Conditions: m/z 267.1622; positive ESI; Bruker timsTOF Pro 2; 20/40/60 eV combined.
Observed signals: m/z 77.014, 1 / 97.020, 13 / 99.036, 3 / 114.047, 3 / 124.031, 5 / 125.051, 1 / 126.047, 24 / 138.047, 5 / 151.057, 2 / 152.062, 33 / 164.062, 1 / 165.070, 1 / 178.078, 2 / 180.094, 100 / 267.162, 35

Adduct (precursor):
[M+H]+
Deduce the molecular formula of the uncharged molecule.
C13H19FN4O
SMILES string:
Fc1cnc(N2CCCC2CN2CCOCC2)nc1
Identify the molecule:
4-{[1-(5-fluoropyrimidin-2-yl)pyrrolidin-2-yl]methyl}morpholine
